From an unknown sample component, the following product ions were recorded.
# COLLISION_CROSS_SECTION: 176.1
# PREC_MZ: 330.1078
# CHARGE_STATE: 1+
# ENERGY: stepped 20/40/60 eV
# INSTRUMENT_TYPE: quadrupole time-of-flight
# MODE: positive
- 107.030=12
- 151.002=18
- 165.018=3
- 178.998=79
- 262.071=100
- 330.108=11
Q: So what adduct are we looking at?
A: [M+H]+
Q: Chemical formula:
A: C17H16FN3OS
Q: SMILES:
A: O=C(c1cc2cc(F)ccc2s1)N1CCCC1Cn1cccn1
